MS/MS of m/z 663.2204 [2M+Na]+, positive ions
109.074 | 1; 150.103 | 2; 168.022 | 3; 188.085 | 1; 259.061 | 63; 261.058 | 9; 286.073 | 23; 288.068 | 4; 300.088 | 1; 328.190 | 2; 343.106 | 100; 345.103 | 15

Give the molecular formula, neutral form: C14H17ClN6O. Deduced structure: n1(C)nnnc1CNc1ccc(Cl)cc1C(=O)N1CCCC1. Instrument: Bruker timsTOF Pro 2. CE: 60 eV. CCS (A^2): 244.8.
